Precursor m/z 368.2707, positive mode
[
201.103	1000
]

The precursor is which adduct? [M+H]+
Composition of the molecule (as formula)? C23H33N3O
Which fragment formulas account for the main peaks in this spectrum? 201.103 C12H13N2O+
Can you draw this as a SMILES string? Cc1c(CNC2CCC3(CCCCC3)CC2)c(=O)n(-c2ccccc2)n1C
MS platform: Bruker timsTOF Pro 2
CE: 20 eV
Collision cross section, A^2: 200.0
